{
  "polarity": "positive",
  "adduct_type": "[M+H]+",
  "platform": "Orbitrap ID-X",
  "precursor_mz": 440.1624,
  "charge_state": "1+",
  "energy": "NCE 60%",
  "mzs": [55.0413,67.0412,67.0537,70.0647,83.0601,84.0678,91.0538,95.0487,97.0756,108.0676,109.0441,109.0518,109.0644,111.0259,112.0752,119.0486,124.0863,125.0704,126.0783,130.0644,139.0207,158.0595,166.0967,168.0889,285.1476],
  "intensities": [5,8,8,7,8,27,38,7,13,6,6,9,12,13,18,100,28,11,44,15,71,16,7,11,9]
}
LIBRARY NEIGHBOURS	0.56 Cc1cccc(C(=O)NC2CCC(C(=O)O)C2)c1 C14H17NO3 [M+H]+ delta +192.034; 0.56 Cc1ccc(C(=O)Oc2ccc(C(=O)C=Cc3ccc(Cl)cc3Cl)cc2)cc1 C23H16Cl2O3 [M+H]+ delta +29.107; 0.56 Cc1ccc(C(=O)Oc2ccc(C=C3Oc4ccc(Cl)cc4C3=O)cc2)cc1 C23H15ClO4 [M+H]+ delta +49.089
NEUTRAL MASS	439.1566
FORMULA	C23H25N3O4S
FRAGMENTS	139.0207 C7H7OS+; 126.0783 C6H10N2O+; 91.0538 C7H7+
GROUPS	amide; sulfone; benzene ring; piperazine
SMILES	CC(=O)N1CCN(c2oc(-c3ccccc3C)nc2S(=O)(=O)c2ccc(C)cc2)CC1
